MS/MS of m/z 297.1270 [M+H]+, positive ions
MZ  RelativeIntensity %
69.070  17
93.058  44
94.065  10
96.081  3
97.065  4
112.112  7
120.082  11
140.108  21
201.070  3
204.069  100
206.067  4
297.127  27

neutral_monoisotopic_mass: 296.1195. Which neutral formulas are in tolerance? C14H20N2O3S (+0.9 ppm), C10H20N2O8 (-7.6 ppm), C6H16F4N6O3 (-7.7 ppm), C11H22Cl2N4O (+9.0 ppm); 35 CHNOPSFCl formulas within 10 ppm. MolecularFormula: C14H20N2O3S. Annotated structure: CC(C(=O)NCCS(=O)(=O)Nc1ccccc1)C1CC1. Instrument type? Bruker timsTOF Pro 2. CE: 20/40/60 eV combined. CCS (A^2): 167.9.
